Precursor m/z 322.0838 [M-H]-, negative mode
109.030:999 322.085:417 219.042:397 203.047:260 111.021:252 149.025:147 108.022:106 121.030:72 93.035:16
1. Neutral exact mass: 323.0906
2. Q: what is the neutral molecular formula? C17H13N3O4
3. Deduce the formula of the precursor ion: C17H12N3O4-
4. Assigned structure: O=C(Nc1nonc1-c1ccccc1)C1COc2ccccc2O1
5. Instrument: Bruker timsTOF Pro 2
6. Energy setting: 20 eV
7. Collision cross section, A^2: 173.9
